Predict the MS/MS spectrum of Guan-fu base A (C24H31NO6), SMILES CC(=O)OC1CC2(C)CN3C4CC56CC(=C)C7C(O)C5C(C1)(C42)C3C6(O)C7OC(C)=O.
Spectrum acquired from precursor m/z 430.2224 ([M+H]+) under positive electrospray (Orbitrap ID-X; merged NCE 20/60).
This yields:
**major (>30%)** 430.2221 [C24H32NO6+]
**moderate (5-30%)** 105.0696,144.0805,264.1746 [C19H22N+],282.1856 [C19H24NO+],292.1698 [C20H22NO+],310.1803 [C20H24NO2+],324.1958 [C21H26NO2+],370.2011 [C22H28NO4+]
**minor (<5%)** 93.0696 [C7H9+],121.1009,131.0853,149.0958,158.0962 [C11H12N+],352.1907 [C22H26NO3+]
